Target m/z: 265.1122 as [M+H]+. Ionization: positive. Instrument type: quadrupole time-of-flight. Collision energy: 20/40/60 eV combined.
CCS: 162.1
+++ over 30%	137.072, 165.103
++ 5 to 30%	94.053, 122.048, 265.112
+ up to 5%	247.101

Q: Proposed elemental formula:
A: C12H16N4OS
Q: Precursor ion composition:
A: C12H17N4OS+
Q: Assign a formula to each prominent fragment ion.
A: 165.103 C9H13N2O+; 137.072 C7H9N2O+; 122.048 C6H6N2O+; 94.053 C5H6N2+
Q: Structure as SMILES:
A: CCn1nc(C(C)C)cc1C(=O)Nc1nccs1
Q: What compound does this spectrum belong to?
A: 1-ethyl-3-(propan-2-yl)-N-(1,3-thiazol-2-yl)-1H-pyrazole-5-carboxamide
